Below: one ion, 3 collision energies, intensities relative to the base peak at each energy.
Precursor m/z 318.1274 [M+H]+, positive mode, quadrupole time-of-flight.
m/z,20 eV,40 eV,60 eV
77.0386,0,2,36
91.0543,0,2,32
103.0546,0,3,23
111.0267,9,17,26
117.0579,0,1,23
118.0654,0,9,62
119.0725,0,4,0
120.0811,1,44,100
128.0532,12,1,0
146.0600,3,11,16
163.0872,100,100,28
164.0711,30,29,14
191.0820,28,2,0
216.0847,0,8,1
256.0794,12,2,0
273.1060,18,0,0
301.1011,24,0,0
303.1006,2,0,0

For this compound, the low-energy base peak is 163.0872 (C9H11N2O+) and the high-energy base peak is 120.0811 (C8H10N+).
Major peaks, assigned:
301.1011 C16H17N2O2S+; 273.1060 C15H17N2OS+; 256.0794 C15H14NOS+; 191.0820 C10H11N2O2+; 163.0872 C9H11N2O+; 146.0600 C9H8NO+; 128.0532 C6H10NS+; 120.0811 C8H10N+
Which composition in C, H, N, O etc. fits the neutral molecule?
C16H19N3O2S
What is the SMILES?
CC(Nc1cccc(C(N)=O)c1)C(=O)NCCc1cccs1
